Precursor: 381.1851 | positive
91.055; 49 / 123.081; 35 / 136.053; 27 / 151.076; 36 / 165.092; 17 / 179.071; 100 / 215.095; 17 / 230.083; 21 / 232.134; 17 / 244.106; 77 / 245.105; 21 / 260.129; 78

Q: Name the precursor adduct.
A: [M+H]+
Q: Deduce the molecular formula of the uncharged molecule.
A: C19H28N2O4S
Q: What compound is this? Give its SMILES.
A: CN=S1(=O)CCCC2(CCCN2C(=O)c2cc(OC)c(C)c(OC)c2)C1
Q: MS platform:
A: Bruker timsTOF Pro 2
Q: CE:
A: 60 eV
Q: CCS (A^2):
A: 194.2
